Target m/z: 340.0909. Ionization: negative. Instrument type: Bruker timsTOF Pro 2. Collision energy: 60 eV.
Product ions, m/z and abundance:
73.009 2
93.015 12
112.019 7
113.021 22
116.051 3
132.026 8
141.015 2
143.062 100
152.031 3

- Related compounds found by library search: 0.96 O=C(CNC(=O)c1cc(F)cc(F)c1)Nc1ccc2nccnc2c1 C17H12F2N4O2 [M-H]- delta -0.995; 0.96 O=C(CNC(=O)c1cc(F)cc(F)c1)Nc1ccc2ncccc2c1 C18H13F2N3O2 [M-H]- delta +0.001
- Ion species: [M-H]-
- Formula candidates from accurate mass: C12H18ClF6NO (+0.2 ppm), C18H13F2N3O2 (+1.7 ppm), C23H16ClN (+3.1 ppm), C15H17ClF5N (+3.5 ppm), C11H18F3N5S2 (+7.6 ppm); 79 CHNOPSFCl formulas within 10 ppm
- What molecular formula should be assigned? C18H13F2N3O2
- Major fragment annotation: 143.062 C9H7N2-; 113.021 C6H3F2-; 93.015 C6H2F-
- Tentative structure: O=C(CNC(=O)c1ccc(F)c(F)c1)Nc1ccc2ncccc2c1
